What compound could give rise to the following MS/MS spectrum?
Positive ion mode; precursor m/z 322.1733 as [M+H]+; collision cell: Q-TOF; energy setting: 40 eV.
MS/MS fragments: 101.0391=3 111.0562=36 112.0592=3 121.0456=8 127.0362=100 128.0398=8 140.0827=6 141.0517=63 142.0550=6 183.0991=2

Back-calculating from [M+H]+, 322.1733 - 1.0073 yields a neutral mass of 321.1660 Da.
formula_candidates=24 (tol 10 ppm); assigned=C17H21F2N3O; error=+2.4 ppm; rdbe=8
The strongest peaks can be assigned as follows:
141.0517 C8H7F2+, loss of C9H15N3O
140.0827 C6H10N3O+, loss of C11H12F2
127.0362 C7H5F2+, loss of C10H17N3O
111.0562 C5H7N2O+, loss of C12H15F2N
All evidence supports C17H21F2N3O with the connectivity CC(C)(C)C(NCc1nnc(C2CC2)o1)c1ccc(F)cc1F.
